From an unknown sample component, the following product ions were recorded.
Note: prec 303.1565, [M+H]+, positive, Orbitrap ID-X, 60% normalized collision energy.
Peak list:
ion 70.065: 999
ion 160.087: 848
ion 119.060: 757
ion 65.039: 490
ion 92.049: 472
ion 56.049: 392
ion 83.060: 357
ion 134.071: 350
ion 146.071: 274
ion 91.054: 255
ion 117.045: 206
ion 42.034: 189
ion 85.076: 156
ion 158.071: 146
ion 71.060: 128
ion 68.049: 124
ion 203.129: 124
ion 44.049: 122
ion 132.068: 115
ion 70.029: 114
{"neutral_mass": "302.1491", "precursor_ion": "C14H19N6O2+", "fragments": "85.076 C4H9N2+; 83.060 C4H7N2+; 70.065 C4H8N+; 70.029 C3H4NO+; 68.049 C4H6N+; 56.049 C3H6N+; 44.049 C2H6N+; 42.034 C2H4N+", "formula": "C14H18N6O2", "rdbe": "9", "groups": "carbamate, benzene ring, piperazine", "smiles": "CCOC(=O)N1CCN(c2nnnn2-c2ccccc2)CC1"}
